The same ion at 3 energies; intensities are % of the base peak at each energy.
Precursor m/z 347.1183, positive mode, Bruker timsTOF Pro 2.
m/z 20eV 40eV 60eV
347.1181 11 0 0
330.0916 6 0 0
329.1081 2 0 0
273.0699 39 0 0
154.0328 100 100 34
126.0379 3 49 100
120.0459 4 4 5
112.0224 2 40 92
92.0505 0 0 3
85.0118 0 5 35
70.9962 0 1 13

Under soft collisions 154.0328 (C7H8NOS+) leads; under hard collisions 126.0379 (C6H8NS+) leads.
Question: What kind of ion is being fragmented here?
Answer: [M+H]+
Question: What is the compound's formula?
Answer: C16H18N4O3S
Question: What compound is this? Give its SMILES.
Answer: Cc1nc(CCC(=O)Nc2ccc(C(=O)NCC(N)=O)cc2)cs1
